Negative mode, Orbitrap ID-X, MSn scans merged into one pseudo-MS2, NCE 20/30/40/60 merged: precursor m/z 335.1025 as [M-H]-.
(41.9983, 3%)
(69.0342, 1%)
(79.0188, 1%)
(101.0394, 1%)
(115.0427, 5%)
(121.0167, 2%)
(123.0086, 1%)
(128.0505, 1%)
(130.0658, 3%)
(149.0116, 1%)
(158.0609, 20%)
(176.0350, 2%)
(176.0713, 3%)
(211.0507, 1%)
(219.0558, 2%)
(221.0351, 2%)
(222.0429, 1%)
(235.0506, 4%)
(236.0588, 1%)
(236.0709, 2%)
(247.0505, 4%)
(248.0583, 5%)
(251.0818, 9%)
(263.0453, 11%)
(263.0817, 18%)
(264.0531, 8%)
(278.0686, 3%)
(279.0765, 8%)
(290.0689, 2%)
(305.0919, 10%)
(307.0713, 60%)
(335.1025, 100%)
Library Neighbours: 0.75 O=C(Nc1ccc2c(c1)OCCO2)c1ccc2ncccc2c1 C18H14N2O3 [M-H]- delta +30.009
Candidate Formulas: C17H18F2N2OS (-3.0 ppm), C19H16N2O4 (-3.7 ppm), C16H26Cl2OS (+4.9 ppm); 42 CHNOPSFCl formulas within 5 ppm
Formula: C19H16N2O4
Precursor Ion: C19H15N2O4-
Neutral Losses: C2H4 (ethylene) to 307.0713
Rdbe: 13
Smiles: c12cc(NC(=O)c3cn(C)c(=O)c4ccccc34)ccc1OCCO2
Name: CeMMEC1
